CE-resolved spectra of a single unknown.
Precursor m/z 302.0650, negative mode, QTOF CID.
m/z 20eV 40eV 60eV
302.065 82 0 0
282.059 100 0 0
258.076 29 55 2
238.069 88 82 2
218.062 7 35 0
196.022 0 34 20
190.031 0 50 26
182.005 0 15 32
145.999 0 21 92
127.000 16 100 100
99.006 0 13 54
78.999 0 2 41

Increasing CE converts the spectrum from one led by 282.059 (C13H10F2NO4-) to one led by 127.000 (C6HF2O-).
Question: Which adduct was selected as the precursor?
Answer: [M-H]-
Question: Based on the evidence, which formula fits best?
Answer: C13H12F3NO4
Question: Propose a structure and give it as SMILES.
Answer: O=C(O)C1CCCCN1C(=O)c1cc(F)c(F)c(O)c1F
